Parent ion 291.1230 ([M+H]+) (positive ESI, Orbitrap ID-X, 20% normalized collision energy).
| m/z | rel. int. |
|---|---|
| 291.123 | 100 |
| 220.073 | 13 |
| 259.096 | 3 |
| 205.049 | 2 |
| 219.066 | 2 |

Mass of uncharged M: 290.1154
Give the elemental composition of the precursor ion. C16H19O5+
MS2 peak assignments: 220.073 C12H12O4+
Interpret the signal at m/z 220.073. C12H12O4+
Interpret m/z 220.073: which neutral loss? C4H7O
What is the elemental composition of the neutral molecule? C16H18O5
Index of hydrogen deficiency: 8
What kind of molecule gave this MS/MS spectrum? Phenylpropanoids and polyketides / Coumarins and derivatives
Pathway/superclass/class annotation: Shikimates and Phenylpropanoids / Coumarins
Substructures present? alcohol; methoxy; benzene ring
Predicted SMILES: C=C(C)C(O)Cc1c(OC)cc2oc(=O)ccc2c1OC
Known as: (-)-Toddanol
Family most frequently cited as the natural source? Rutaceae
